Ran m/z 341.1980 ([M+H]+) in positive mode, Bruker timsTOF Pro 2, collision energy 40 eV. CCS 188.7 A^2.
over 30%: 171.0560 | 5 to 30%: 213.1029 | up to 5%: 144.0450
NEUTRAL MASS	340.1899
FORMULA	C19H24N4O2
PRECURSOR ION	C19H25N4O2+
SMILES	CC(C)n1ncc(C(=O)NCC2CCCC(=O)N2)c1-c1ccccc1
NAME	N-{[(2R)-6-oxopiperidin-2-yl]methyl}-5-phenyl-1-(propan-2-yl)-1H-pyrazole-4-carboxamide
